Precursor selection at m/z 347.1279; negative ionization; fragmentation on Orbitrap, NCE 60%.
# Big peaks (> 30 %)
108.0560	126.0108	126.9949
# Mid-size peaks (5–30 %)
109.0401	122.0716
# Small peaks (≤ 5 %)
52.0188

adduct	[M-H]-
formula	C17H21ClN4O2
smiles	Cc1ccc(NCCNC(=O)C(C)(C)Oc2ccc(Cl)cc2)nn1
